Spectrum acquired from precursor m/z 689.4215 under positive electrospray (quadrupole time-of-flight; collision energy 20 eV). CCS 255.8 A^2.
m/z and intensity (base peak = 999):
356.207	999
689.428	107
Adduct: [2M+Na]+. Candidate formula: C17H27N5O2. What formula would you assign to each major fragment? 356.207 C17H27N5NaO2+.
